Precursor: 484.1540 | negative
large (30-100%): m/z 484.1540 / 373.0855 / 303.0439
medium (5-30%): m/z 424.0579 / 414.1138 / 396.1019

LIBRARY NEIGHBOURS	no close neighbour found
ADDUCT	[M-H]-
CANDIDATE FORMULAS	C22H21F2N7O4 (-2.1 ppm), C18H32ClF4NO5S (-2.7 ppm), C24H25ClFN5O3 (-3.5 ppm), C20H28F5N3OS2 (+3.9 ppm); 158 CHNOPSFCl formulas within 5 ppm
FORMULA	C24H25ClFN5O3
SMILES	CN(C)CC=CC(=O)Nc1cc2c(Nc3ccc(F)c(Cl)c3)ncnc2cc1OC1CCOC1
NAME	Afatinib
INSTRUMENT	Orbitrap ID-X
COLLISION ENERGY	NCE 20%
